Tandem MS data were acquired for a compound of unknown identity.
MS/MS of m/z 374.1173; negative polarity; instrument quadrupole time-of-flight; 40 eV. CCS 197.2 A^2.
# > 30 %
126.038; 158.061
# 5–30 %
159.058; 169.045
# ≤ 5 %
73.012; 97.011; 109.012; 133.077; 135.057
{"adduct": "[M+HCOO]-", "formula": "C17H19N3O2S", "smiles": "Cc1ccc(CNC(=O)NC2CC(=O)N(c3ccccc3)C2)s1", "name": "3-[(5-methylthiophen-2-yl)methyl]-1-(5-oxo-1-phenylpyrrolidin-3-yl)urea"}
